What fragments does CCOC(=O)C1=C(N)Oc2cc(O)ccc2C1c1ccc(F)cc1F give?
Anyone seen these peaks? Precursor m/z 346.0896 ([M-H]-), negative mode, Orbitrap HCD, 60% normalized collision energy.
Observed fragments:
257.0247:2 233.0409:15 231.0452:68 213.0346:85 193.0284:21[C13H5O2-] 186.0187:8[C10H4NO3-] 185.0398:9 113.0202:3[C6H3F2-] 93.0139:4[C6H2F-] 65.9979:100[C3NO-]
